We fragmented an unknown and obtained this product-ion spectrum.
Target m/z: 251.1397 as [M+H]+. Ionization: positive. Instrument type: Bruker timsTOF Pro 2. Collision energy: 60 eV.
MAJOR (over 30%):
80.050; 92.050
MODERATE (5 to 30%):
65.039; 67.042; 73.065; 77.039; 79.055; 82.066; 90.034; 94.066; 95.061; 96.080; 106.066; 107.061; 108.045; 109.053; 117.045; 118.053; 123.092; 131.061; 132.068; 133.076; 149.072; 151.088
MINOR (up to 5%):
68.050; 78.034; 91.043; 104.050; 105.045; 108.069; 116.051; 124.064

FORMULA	C13H18N2O3
SMILES	CCC(OC)C(=O)N1CCOc2ncc(C)cc21
